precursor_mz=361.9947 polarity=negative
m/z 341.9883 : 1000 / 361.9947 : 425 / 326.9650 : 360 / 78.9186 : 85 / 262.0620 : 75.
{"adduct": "[M-H]-", "formula": "C15H11BrFN3O2", "fragments": "341.9883 C15H9BrN3O2-; 326.9650 C14H6BrN3O2-; 262.0620 C15H8N3O2-; 78.9186 Br-", "neutral_losses": "FH (hydrogen fluoride) to 341.9883", "groups": "phenol; methoxy; aniline nitrogen; benzene ring; pyrimidine; aryl fluoride; aryl bromide", "smiles": "COc1cc2c(Nc3ccc(Br)cc3F)ncnc2cc1O", "instrument": "Orbitrap ID-X", "collision_energy": "NCE 20%"}
